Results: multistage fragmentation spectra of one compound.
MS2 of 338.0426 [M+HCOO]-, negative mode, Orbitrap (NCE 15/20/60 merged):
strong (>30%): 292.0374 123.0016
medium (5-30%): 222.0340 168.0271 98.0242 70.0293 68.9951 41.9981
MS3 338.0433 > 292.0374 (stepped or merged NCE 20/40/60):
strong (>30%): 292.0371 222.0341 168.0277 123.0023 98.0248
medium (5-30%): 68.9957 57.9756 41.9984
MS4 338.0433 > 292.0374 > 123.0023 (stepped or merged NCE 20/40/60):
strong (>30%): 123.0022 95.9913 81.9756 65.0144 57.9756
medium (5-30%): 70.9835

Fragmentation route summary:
C11H11F3N3O4S- -(CH2O2)-> C10H9F3N3O2S- -(C5H6F3NO2)-> C5H3N2S-
FORMULA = C10H10F3N3O2S
SMILES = CC(O)(CNC(=O)c1csc2cncn12)C(F)(F)F
NAME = N-(3,3,3-trifluoro-2-hydroxy-2-methylpropyl)imidazo[4,3-b][1,3]thiazole-3-carboxamide
